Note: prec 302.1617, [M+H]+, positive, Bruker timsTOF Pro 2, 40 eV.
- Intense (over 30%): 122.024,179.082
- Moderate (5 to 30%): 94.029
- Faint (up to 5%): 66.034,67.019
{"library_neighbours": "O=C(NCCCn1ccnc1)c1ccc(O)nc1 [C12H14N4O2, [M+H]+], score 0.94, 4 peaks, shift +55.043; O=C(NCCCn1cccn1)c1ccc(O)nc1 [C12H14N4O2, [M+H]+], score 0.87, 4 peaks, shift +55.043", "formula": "C15H19N5O2", "groups": "amide, pyridine", "smiles": "CN(CCn1cnnc1)C(=O)c1ccnc(OC2CCC2)c1"}
